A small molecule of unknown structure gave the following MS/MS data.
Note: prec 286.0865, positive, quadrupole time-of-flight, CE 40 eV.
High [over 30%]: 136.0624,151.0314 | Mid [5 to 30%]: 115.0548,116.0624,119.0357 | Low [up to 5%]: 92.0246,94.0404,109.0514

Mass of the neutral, [M+H]+ basis: 286.0865 - 1.0073 = 285.0792 Da
Of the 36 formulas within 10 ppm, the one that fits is C14H12ClN5 (+3.9 ppm, RDBE 11).
With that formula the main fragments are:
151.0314 C9H8Cl+, loss of C5H5N5
136.0624 C5H6N5+, loss of C9H7Cl; protonated adenine
119.0357 C5H3N4+, loss of C9H10ClN
116.0624 C9H8+, loss of C5H5ClN5
115.0548 C9H7+, loss of C5H6ClN5
Which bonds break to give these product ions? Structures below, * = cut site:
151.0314 *C1CCc2c(Cl)cccc21
136.0624 *Nc1ncnc2nc[nH]c12
119.0357 *c1ncnc2nc[nH]c12
116.0624 *c1cccc2c1CCC2*
Identified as Clc1cccc2c1CCC2Nc1ncnc2nc[nH]c12 (molecular formula C14H12ClN5).
Note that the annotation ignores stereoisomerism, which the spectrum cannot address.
